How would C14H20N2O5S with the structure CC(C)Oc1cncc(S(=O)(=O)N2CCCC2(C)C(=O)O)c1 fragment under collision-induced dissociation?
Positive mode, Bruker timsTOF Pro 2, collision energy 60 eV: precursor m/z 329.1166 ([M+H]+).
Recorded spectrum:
95.037:100[C5H5NO+] 82.066:50[C5H8N+] 175.018:45 96.045:39[C5H6NO+] 84.081:34[C5H10N+] 94.029:26[C5H4NO+] 112.040:20[C5H6NO2+] 84.045:9[C4H6NO+] 85.065:7[C5H9O+] 128.071:6[C6H10NO2+] 83.037:4[C4H5NO+] 112.076:4[C6H10NO+] 111.032:3[C5H5NO2+] 83.050:2[C5H7O+] 160.008:2[C5H6NO3S+]
Collision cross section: 173.9
